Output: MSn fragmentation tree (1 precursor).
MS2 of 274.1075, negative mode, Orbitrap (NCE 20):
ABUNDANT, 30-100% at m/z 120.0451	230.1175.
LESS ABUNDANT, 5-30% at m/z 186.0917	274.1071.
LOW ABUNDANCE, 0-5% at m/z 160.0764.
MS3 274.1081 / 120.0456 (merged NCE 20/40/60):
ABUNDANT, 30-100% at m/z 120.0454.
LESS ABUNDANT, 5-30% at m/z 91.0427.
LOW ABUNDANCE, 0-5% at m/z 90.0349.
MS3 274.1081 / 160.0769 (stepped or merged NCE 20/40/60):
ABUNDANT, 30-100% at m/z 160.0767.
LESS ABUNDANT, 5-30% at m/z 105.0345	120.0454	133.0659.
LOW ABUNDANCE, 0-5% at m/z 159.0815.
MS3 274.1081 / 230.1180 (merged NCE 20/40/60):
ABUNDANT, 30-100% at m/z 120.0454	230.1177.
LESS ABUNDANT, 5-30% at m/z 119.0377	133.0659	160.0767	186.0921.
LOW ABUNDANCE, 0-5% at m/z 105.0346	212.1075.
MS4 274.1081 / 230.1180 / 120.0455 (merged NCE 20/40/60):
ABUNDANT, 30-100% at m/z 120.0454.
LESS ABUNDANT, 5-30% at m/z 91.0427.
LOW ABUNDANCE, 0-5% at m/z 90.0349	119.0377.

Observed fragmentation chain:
C15H16NO4-, minus C8H10O3 gives C7H6NO-
C15H16NO4-, minus C5H6O3 gives C10H10NO-
C15H16NO4-, minus CO2 gives C14H16NO2-, minus C7H10O gives C7H6NO-
- Which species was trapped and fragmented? [M-H]-
- Empirical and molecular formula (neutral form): C15H17NO4
- Compound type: Benzoyl derivatives
- Candidate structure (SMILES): CC(O)C=CC1OC(=O)CC1Nc1ccc(C=O)cc1
- Putative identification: Obscurolide A2
